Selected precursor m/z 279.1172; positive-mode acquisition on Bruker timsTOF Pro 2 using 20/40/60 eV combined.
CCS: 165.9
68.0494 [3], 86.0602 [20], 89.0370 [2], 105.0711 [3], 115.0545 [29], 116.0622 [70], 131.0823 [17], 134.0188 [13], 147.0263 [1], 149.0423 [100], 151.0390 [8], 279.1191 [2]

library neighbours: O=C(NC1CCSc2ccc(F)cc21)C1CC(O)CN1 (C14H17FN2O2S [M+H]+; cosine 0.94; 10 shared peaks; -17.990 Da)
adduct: [M+H]+
candidate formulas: C22H14 (+1.3 ppm), C13H23ClO2S (-2.9 ppm), C14H18N2O2S (+3.7 ppm), C7H15FN8OS (+9.2 ppm); 28 CHNOPSFCl formulas within 10 ppm
formula: C14H18N2O2S
precursor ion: C14H19N2O2S+
rdbe: 7
smiles: O=C(NC1CCSc2ccccc21)C1CC(O)CN1
